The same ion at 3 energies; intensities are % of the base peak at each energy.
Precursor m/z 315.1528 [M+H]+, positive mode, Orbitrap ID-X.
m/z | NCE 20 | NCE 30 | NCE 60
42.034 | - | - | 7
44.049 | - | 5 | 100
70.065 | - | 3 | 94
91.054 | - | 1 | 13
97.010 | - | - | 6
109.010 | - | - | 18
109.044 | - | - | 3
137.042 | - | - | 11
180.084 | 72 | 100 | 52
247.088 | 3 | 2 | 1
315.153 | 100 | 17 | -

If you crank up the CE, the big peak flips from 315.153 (C18H23N2OS+) to 44.049 (C2H6N+).
- Major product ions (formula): 180.084 C10H14NS+, 137.042 C8H9S+, 109.010 C6H5S+, 91.054 C7H7+, 70.065 C4H8N+, 44.049 C2H6N+
- Molecular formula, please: C18H22N2OS
- Give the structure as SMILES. O=C(CN1CCC(c2cccs2)CC1)NCc1ccccc1
